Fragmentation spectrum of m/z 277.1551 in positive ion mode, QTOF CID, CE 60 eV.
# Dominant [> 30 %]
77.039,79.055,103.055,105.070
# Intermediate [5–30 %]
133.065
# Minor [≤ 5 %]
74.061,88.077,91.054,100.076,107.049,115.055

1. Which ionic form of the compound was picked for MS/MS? [M+H]+
2. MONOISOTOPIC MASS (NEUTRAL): 276.1474
3. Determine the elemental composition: C15H20N2O3
4. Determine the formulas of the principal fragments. 105.070 C8H9+; 79.055 C6H7+; 77.039 C6H5+
5. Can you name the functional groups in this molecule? amide; primary amine; benzene ring; morpholine
6. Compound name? 1-[4-(3,4-dihydro-2H-1-benzopyran-3-carbonyl)morpholin-2-yl]methanamine
7. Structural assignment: NCC1CN(C(=O)C2COc3ccccc3C2)CCO1
